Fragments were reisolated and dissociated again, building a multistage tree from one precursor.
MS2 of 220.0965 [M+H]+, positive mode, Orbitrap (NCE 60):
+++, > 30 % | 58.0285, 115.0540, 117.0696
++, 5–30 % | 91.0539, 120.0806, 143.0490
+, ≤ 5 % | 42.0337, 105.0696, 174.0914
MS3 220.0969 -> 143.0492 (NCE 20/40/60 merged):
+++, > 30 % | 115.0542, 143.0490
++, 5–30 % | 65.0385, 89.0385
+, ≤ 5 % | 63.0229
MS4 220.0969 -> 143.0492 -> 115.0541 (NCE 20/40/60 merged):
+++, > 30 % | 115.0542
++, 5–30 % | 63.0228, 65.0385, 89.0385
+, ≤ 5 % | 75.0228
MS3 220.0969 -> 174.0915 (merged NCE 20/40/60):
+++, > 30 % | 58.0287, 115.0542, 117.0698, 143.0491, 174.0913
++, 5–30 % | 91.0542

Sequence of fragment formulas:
C12H14NO3+ -(C2H7NO2)-> C10H7O+ -(CO)-> C9H7+
C12H14NO3+ -(CH2O2)-> C11H12NO+
Q: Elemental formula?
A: C12H13NO3
Q: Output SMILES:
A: C1C(=O)N(C)C(c2ccccc2)C1C(=O)O
Q: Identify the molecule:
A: 1-methyl-5-oxo-2-phenylpyrrolidine-3-carboxylic acid
